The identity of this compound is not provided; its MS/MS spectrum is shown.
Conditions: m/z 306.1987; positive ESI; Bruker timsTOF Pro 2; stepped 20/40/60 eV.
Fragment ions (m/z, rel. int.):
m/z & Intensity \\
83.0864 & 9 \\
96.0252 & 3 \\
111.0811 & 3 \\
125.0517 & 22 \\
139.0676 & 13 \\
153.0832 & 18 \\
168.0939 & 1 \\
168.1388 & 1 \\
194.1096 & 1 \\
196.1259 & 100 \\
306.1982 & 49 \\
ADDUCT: [M+H]+
FORMULA: C17H24FN3O
SMILES: O=C(CC1CCCC1)N1CCCN(c2cccc(F)n2)CC1
